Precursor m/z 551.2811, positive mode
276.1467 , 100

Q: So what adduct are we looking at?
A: [2M+H]+
Q: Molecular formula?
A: C13H17N5O2
Q: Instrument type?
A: Bruker timsTOF Pro 2
Q: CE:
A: 20 eV
Q: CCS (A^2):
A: 236.5
